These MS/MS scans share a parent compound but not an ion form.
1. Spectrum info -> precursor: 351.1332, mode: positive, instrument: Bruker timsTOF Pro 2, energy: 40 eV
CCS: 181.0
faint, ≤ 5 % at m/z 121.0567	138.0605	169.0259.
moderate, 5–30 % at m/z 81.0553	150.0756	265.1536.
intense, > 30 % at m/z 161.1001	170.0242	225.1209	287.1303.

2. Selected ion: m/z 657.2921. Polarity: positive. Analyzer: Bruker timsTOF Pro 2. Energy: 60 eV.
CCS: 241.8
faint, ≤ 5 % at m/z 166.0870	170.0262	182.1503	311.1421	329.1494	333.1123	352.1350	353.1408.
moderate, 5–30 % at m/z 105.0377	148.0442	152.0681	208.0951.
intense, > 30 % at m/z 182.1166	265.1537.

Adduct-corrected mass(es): 328.1440 from 351.1332 as [M+Na]+, 328.1424 from 657.2921 as [2M+H]+.
- So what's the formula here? C13H23F3N2O2S
- Assign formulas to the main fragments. from the [M+Na]+ precursor, 265.1536 C12H23F2N2S+; 225.1209 C9H16F3N2O+; 81.0553 C3H8NNa+
- Enter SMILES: CC(CS(C)=O)NC(=O)N1CCC(C(F)(F)F)C(C)(C)C1
- Any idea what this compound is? N-(1-methanesulfinylpropan-2-yl)-3,3-dimethyl-4-(trifluoromethyl)piperidine-1-carboxamide
